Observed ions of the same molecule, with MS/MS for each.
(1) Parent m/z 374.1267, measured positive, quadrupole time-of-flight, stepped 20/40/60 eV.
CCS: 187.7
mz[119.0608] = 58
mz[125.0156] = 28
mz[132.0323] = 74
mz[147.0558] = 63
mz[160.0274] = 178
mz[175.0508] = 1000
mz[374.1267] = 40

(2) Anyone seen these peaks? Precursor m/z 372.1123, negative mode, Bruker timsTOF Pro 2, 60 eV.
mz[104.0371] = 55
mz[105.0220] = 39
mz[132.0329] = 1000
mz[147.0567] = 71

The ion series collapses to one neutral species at 373.1194 from 374.1267 as [M+H]+, 373.1196 from 372.1123 as [M-H]-.
- Candidate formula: C19H20ClN3O3
- Can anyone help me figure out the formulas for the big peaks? from the [M-H]- precursor, 147.0567 C8H7N2O-
- What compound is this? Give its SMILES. COc1cccc2c(C(=O)NC(C)(CO)Cc3ccc(Cl)cc3)cnn12
